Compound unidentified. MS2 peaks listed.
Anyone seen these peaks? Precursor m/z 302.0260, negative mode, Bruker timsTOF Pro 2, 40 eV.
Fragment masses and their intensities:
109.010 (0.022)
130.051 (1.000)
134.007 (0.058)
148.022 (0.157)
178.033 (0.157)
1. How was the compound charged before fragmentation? [M-H]-
2. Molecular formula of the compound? C12H14ClNO4S
3. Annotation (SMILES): CC(C(=O)N1CCOC(C(=O)O)C1)c1ccc(Cl)s1
4. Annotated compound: 4-[2-(5-chlorothiophen-2-yl)propanoyl]morpholine-2-carboxylic acid
